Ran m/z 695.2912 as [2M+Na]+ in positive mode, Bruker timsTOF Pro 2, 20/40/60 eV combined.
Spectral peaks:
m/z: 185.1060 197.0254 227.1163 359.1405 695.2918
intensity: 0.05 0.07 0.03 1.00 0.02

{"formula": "C17H24N2O3S", "precursor_ion": "C34H48N4NaO6S2+", "smiles": "CN1CCCN(C(=O)CS(=O)(=O)C2CCCC2)c2ccccc21"}
